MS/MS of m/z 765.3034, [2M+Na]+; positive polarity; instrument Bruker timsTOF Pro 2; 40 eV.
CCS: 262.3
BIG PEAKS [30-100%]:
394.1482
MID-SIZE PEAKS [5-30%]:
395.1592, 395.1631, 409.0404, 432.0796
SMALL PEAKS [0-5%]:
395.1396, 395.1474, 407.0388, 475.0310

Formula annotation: C16H20F3N5O2
